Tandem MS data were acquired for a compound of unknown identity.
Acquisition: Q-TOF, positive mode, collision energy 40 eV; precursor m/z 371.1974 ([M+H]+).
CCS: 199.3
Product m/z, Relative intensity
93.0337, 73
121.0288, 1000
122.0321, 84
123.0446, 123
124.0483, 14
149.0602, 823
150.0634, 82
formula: C21H26N2O4
smiles: CCOc1ccc(C(=O)N2CCC(NC(=O)c3cc(C)oc3C)CC2)cc1
